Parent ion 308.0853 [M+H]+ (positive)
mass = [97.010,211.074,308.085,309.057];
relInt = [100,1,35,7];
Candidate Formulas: C17H13N3OS (+0.3 ppm), C14H14FN3O2S (-3.4 ppm), C14H11F2N3O3 (+3.8 ppm), C7H19FN3O5PS (+4.3 ppm); 22 CHNOPSFCl formulas within 5 ppm
Formula: C17H13N3OS
Smiles: s1cccc1CNc1ccc2oc(-c3cccnc3)nc2c1
Name: 2-(pyridin-3-yl)-N-(thiophen-2-ylmethyl)-1,3-benzoxazol-5-amine
Instrument: Orbitrap ID-X
Collision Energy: NCE 20%
